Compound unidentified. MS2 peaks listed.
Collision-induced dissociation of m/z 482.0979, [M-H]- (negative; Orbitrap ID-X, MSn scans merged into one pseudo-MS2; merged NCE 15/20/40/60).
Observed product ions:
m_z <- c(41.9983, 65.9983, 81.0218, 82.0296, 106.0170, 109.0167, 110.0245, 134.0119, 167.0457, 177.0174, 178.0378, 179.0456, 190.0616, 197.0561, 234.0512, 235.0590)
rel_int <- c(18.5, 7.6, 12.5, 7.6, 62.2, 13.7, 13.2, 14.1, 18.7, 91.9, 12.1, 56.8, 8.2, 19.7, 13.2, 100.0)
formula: C24H19F2N3O4S
rdbe: 16
groups: lactam, thioether, benzene ring, pyridine, morpholine, aryl fluoride
smiles: O=C1c2c(O)c(=O)ccn2N(C2c3ccccc3SCc3c2ccc(F)c3F)C2COCCN12
name: Baloxavir
